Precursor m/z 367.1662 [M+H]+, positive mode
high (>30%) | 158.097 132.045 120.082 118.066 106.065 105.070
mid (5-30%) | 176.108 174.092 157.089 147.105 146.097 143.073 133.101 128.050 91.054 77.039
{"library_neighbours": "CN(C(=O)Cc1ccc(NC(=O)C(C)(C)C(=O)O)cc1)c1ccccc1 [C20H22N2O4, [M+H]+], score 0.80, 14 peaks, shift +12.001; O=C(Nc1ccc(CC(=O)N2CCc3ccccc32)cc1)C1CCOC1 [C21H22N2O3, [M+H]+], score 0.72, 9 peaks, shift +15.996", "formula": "C21H22N2O4", "precursor_ion": "C21H23N2O4+", "fragments": "158.097 C11H12N+; 146.097 C10H12N+; 132.045 C8H6NO+; 120.082 C8H10N+; 118.066 C8H8N+; 106.065 C7H8N+; 105.070 C8H9+; 91.054 C7H7+", "diagnostic_ions": "91.054 = benzyl/tropylium", "rdbe": "12", "smiles": "CC(C)(C(=O)O)C(=O)Nc1ccc(CC(=O)N2CCc3ccccc32)cc1", "name": "2-({4-[2-(2,3-dihydro-1H-indol-1-yl)-2-oxoethyl]phenyl}carbamoyl)-2,2-dimethylacetic acid", "instrument": "Bruker timsTOF Pro 2", "collision_energy": "60 eV", "ccs": "199.0"}
